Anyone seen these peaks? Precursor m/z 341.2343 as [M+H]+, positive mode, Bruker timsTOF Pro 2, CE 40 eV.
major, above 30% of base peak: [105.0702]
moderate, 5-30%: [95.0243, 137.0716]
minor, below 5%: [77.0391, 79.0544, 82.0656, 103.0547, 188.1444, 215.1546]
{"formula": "C20H28N4O", "groups": "amide; tertiary amine; benzene ring; piperidine; pyrazole", "smiles": "CCCn1cc(C(=O)NC2CCN(Cc3ccccc3C)CC2)cn1"}
